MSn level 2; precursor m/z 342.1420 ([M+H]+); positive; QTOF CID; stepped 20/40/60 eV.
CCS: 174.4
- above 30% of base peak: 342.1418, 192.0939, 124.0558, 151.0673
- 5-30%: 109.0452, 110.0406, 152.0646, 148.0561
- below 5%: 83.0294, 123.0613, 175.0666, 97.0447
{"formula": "C19H17F2N3O", "smiles": "Cc1cc(NC(=O)CCc2ccc(F)cc2)n(-c2ccc(F)cc2)n1", "name": "3-(4-fluorophenyl)-N-[1-(4-fluorophenyl)-3-methyl-1H-pyrazol-5-yl]propanamide"}
